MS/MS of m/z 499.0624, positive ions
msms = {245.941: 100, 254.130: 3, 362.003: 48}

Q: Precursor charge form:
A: [M+H]+
Q: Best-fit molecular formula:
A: C22H19IN4O2
Q: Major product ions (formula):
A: 362.003 C16H13INO+, 254.130 C15H16N3O+, 245.941 C7H5INO+
Q: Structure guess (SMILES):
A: Cc1ccc(C2Nc3ccc(I)cc3C(=O)N2NC(=O)c2ccncc2)c(C)c1
Q: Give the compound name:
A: N-(2-(2,4-dimethylphenyl)-6-iodo-4-oxo-1,4-dihydro-3(2H)-quinazolinyl)isonicotinamide
Q: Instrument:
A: Orbitrap ID-X
Q: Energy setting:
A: NCE 30
